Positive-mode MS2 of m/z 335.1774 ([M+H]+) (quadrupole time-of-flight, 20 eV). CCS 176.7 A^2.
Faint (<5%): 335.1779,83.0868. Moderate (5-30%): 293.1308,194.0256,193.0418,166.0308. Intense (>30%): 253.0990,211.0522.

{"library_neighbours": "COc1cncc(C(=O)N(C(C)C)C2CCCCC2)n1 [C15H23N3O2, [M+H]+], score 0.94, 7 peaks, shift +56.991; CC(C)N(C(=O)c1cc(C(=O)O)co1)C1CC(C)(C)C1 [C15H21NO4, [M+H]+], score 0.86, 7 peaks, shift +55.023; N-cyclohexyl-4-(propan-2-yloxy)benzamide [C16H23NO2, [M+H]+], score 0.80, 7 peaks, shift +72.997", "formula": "C18H23FN2O3", "smiles": "CC(C)N(C(=O)Cn1c(=O)oc2ccc(F)cc21)C1CCCCC1"}
